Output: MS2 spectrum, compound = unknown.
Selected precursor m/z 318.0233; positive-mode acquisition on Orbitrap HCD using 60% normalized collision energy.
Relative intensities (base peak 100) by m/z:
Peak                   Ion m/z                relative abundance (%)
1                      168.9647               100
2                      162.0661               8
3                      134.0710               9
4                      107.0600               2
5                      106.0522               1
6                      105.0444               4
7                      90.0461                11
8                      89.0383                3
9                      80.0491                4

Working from [M+H]+: M = 318.0233 - 1.0073 = 317.0160 Da.
Allowing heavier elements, C14H12BrN3O fits at -1.1 ppm (RDBE 10).
Here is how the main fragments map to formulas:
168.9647 C7H6Br+, loss of C7H7N3O
162.0661 C8H8N3O+, loss of C6H5Br
134.0710 C7H8N3+, loss of C7H5BrO
105.0444 C6H5N2+, loss of C8H8BrNO
90.0461 C7H6+, loss of C7H7BrN3O
The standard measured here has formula C14H12BrN3O and structure Brc1ccc(CNc2cc(-c3ccco3)[nH]n2)cc1.
